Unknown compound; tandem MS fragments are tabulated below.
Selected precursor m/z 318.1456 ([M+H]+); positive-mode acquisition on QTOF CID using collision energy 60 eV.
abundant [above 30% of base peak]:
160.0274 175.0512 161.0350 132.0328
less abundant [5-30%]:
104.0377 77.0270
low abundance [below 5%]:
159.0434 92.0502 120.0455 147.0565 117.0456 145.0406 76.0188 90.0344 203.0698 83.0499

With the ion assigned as [M+H]+, the free molecule has mass 318.1456 - 1.0073 = 317.1383.
A 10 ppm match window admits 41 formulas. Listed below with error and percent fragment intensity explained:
C16H19N3O4 +2.4 ppm, 100%
C13H23ClF3NO2 +4.4 ppm, 70%
C12H23F3NO3P +4.9 ppm, 84%
C14H16FN7O -5.4 ppm, 100%
C9H16FN9O3 +7.3 ppm, 82%
Rather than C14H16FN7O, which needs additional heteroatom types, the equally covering C16H19N3O4 is selected (+2.4 ppm, RDBE 9).
Candidate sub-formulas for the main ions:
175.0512 C9H7N2O2+, loss of C7H13NO2
161.0350 C8H5N2O2+, loss of C8H15NO2
160.0274 C8H4N2O2+, loss of C8H16NO2
132.0328 C7H4N2O+, loss of C9H16NO3
120.0455 C7H6NO+, loss of C9H14N2O3
104.0377 C6H4N2+, loss of C10H16NO4
92.0502 C6H6N+, loss of C10H14N2O4
77.0270 C5H3N+, loss of C11H17N2O4
Structural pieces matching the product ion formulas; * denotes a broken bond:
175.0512 *C(=O)c1cnn2cccc(OC)c12
161.0350 *Oc1cccn2ncc(C(*)=O)c12
160.0274 *Oc1cccn2ncc(C(*)=O)c12
132.0328 *Oc1cccn2ncc(*)c12
Structure: COc1cccn2ncc(C(=O)N3CCOCC34CCOC4)c12 (C16H19N3O4).
Stereo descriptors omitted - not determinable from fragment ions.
